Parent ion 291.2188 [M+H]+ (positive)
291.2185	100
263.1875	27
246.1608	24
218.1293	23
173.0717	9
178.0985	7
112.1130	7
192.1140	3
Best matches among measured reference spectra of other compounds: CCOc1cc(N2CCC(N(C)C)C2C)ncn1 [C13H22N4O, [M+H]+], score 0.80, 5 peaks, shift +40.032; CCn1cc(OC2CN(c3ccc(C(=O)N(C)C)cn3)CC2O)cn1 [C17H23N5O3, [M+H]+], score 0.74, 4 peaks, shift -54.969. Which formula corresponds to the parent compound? C16H26N4O. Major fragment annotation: 263.1875 C14H23N4O+; 246.1608 C14H20N3O+; 218.1293 C12H16N3O+; 178.0985 C9H12N3O+; 173.0717 C10H9N2O+; 112.1130 C7H14N+. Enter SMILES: CCN(CC)C1CCN(c2ncccc2C(=O)N(C)C)C1. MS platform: Bruker timsTOF Pro 2. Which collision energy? 20 eV. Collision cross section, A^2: 165.3.
